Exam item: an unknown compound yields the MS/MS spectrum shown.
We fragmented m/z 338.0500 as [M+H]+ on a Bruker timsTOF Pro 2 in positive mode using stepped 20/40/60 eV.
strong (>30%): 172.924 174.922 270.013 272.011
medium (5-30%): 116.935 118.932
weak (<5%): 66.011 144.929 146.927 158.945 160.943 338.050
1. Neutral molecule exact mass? 337.0426
2. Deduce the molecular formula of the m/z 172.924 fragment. C5H2BrO2+
3. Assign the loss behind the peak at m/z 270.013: C3H4N2
4. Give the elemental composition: C14H16BrN3O2
5. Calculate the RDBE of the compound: 8
6. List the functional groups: amide, piperidine, furan, pyrazole, aryl bromide
7. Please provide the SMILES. O=C(c1ccc(Br)o1)N1CCCCC1Cn1cccn1
